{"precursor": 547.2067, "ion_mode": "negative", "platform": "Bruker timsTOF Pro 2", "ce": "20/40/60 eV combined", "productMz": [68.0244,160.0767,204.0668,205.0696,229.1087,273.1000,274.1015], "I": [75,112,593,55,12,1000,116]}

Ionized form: [2M-H]-
Anyone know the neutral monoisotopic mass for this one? 274.1066
Determine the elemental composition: C13H14N4O3
Elemental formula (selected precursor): C26H27N8O6-
Annotate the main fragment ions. 273.1000 C13H13N4O3-, 204.0668 C11H10NO3-, 160.0767 C10H10NO-, 68.0244 C2H2N3-
RDB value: 9
Top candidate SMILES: O=C(CCn1cncn1)NCc1cccc(C(=O)O)c1
